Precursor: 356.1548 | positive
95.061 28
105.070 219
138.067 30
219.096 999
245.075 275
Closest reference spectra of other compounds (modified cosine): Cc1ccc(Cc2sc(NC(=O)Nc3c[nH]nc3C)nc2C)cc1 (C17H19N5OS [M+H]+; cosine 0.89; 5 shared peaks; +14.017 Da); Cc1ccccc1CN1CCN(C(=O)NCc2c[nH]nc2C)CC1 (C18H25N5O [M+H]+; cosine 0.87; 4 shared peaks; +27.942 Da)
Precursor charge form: [M+H]+
Molecular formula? C18H21N5OS
What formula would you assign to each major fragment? 245.075 C13H13N2OS+; 219.096 C12H15N2S+; 105.070 C8H9+
If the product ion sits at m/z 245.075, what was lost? C5H9N3
functional_groups: urea, benzene ring, pyrazole, thiazole
Deduced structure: c1(C)nc(NC(=O)Nc2c(C)n[nH]c2C)sc1Cc1ccc(C)cc1
MS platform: Bruker timsTOF Pro 2
Collision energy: 40 eV
CCS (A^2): 192.4
